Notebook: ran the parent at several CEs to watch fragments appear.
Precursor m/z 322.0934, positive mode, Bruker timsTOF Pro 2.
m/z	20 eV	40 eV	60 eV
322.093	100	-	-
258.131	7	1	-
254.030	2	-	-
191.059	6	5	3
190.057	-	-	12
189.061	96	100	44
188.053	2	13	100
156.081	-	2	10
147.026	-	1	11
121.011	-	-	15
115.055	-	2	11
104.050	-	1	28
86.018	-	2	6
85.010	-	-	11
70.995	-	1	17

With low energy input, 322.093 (C16H20NO2S2+) is the prominent product ion; with high energy input, 188.053 (C11H10NS+) is.
- How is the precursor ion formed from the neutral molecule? [M+H]+
- Assign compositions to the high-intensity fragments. 189.061 C11H11NS+, 188.053 C11H10NS+, 85.010 C4H5S+, 70.995 C3H3S+
- So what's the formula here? C16H19NO2S2
- Which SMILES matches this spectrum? Cc1nc(-c2ccccc2)sc1CS(=O)(=O)C1CCCC1
- Any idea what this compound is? 5-[(cyclopentanesulfonyl)methyl]-4-methyl-2-phenyl-1,3-thiazole
